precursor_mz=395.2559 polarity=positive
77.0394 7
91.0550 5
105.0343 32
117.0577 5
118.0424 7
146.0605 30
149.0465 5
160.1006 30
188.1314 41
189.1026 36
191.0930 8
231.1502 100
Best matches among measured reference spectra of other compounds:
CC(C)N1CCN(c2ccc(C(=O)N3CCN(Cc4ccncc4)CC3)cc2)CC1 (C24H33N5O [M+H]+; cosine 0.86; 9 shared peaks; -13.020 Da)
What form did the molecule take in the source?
[M+H]+
So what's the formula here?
C22H30N6O
In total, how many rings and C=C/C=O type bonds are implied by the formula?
11
Resolved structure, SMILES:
CC(C)N1CCN(c2ccc(C(=O)Nc3cncnc3N3CCCC3)cc2)CC1
Which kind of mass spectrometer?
Bruker timsTOF Pro 2
Collision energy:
60 eV
Collision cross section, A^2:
212.6
